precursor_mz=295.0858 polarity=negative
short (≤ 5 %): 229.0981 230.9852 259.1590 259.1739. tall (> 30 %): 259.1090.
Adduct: [M+Cl]-
Candidate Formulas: C14H16N2O3 (+1.2 ppm), C7H16N8OS (-1.5 ppm), C11H17FN2O4 (-3.2 ppm); 9 CHNOPSFCl formulas within 5 ppm
Formula: C14H16N2O3
Fragments: 259.1090 C14H15N2O3-
Neutral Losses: ClH (hydrogen chloride) to 259.1090
Smiles: CN1Cc2c(NC(=O)C3(C)COC3)cccc2C1=O
Instrument: Orbitrap ID-X
Collision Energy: NCE 20%
